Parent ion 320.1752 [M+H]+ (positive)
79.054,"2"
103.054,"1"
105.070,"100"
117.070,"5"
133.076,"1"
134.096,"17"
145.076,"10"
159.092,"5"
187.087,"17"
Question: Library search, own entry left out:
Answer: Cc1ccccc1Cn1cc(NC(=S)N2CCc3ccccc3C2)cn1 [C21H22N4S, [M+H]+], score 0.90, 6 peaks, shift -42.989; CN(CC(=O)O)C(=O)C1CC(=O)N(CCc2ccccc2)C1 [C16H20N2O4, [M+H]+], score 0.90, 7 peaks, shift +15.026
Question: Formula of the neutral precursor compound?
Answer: C20H21N3O
Question: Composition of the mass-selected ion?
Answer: C20H22N3O+
Question: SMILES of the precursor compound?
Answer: Cn1c(C2CC(=O)N(CCc3ccccc3)C2)nc2ccccc21
Question: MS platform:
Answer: Orbitrap ID-X
Question: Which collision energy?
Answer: NCE 60%
